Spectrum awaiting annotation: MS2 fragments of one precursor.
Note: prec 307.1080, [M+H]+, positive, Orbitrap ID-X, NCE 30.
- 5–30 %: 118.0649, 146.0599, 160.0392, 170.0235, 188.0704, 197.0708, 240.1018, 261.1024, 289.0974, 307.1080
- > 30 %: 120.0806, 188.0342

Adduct [M+H]+ -> M = 307.1080 - 1.0073 = 306.1007 Da
Candidates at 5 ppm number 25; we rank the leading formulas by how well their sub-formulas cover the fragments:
C18H14N2O3 +0.9 ppm, 100%
C8H12F2N8O3 +2.2 ppm, 100%
C15H15FN2O4 -2.8 ppm, 100%
C13H15ClN6O +3.7 ppm, 97%
Tie-break: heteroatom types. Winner C18H14N2O3 (+0.9 ppm, RDBE 13); runner-up C8H12F2N8O3 needs more element kinds.
The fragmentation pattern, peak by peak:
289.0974 C18H13N2O2+, loss of water (H2O)
261.1024 C17H13N2O+, loss of CH2O2
240.1018 C15H14NO2+, loss of C3HNO
197.0708 C12H9N2O+, loss of C6H6O2
188.0342 C10H6NO3+, loss of C8H9N
170.0235 C10H4NO2+, loss of C8H11NO
160.0392 C9H6NO2+, loss of C9H9NO
146.0599 C9H8NO+, loss of C9H7NO2
120.0806 C8H10N+, loss of C10H5NO3
The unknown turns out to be Tyrphostin AG 528; its formula is C18H14N2O3 and its SMILES is N#CC(=Cc1ccc(O)c(O)c1)C(=O)N1CCc2ccccc21.
Molecule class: Phenylpropanoids and polyketides > Cinnamic acids and derivatives > Hydroxycinnamic acids and derivatives
